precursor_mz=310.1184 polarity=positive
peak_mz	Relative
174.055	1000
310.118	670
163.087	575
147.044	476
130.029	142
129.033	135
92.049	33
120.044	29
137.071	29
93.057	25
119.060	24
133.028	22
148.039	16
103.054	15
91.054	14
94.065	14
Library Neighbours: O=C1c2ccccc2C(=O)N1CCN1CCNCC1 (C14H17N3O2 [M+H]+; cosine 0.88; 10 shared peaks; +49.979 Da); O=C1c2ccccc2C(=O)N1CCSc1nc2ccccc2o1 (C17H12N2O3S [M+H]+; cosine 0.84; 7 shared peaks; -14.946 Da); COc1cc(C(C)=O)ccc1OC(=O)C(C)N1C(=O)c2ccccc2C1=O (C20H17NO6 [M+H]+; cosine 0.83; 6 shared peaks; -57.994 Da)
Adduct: [M+H]+
Formula: C17H15N3O3
Smiles: O=C1c2ccccc2C(=O)N1CCn1nc(C2CC2)ccc1=O
Instrument: Orbitrap ID-X
Collision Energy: merged NCE 20/30/60
